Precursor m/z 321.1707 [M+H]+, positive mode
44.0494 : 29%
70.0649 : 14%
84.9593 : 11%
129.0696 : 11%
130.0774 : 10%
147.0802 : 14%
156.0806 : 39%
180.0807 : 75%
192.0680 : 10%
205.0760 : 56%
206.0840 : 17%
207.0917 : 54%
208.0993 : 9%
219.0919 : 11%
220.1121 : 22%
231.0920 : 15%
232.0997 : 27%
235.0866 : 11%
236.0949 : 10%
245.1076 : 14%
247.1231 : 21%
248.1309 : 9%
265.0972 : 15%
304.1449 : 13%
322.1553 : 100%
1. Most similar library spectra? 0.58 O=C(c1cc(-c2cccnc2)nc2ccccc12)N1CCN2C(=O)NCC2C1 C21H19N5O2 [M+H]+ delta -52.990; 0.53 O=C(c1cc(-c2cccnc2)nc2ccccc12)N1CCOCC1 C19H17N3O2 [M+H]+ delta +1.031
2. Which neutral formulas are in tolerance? C15H25FO6 (-0.3 ppm), C11H21F5N4O (-0.4 ppm), C19H20N4O (-0.9 ppm), C11H22ClFN8 (-1.8 ppm), C16H29FOS2 (-3.0 ppm); 15 CHNOPSFCl formulas within 5 ppm
3. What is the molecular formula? C19H20N4O
4. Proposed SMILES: NC(=O)c1cccc2cn(-c3ccc(C4CCCNC4)cc3)nc12
5. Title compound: Niraparib
6. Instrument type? Orbitrap ID-X
7. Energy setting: NCE 60
